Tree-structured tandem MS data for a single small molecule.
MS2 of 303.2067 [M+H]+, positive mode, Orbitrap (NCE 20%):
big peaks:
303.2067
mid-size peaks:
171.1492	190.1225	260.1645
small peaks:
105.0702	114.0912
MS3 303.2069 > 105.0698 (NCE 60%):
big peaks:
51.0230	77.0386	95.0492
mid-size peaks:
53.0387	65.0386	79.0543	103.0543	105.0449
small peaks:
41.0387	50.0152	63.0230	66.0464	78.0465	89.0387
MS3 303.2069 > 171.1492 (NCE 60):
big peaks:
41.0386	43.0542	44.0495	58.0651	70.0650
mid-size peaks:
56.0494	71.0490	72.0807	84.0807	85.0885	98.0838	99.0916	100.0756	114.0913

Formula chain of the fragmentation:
C18H27N2O2+ -(C10H18N2O2)-> C8H9+
C18H27N2O2+ -(C9H8O)-> C9H19N2O+
FORMULA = C18H26N2O2
SMILES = c1ccc(CC(=O)N2CCCN(C3CCOC3)CC2)cc1C
